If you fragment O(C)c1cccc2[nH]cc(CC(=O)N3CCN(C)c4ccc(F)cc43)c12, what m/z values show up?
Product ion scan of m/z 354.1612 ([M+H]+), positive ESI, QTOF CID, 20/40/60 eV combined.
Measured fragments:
103.0545;0.07 [C8H7+], 117.0578;0.05 [C8H7N+], 130.0657;0.44 [C9H8N+], 132.0814;0.10, 152.0749;0.07 [C8H9FN2+], 160.0763;1.00, 167.0985;0.23 [C9H12FN2+], 354.1619;0.04 [C20H21FN3O2+]
CCS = 180.0
